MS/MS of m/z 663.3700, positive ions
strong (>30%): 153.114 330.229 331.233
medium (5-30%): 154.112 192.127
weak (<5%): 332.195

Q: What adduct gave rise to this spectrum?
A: [2M+H]+
Q: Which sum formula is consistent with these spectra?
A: C17H22FN5O
Q: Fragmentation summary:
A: 153.114 C7H13N4+
Q: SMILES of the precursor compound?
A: Cn1cnnc1CNC(=O)C1CCCN(Cc2cccc(F)c2)C1
Q: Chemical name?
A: 1-[(3-fluorophenyl)methyl]-N-[(4-methyl-4H-1,2,4-triazol-3-yl)methyl]piperidine-3-carboxamide
Q: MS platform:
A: Bruker timsTOF Pro 2
Q: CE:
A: 40 eV
Q: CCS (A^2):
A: 255.4
